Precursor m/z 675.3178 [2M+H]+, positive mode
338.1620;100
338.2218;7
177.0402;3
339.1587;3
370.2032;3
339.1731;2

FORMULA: C18H19N5O2
FRAGMENTS: 338.1620 C18H20N5O2+, 177.0402 C7H5N4O2+
GROUPS: amide, benzene ring, pyrrolidine, pyrazole
SMILES: Cc1ccccc1C1CCCN1C(=O)Cn1ncn2nccc2c1=O
INSTRUMENT: Bruker timsTOF Pro 2
COLLISION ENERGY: 20 eV
CCS: 239.9
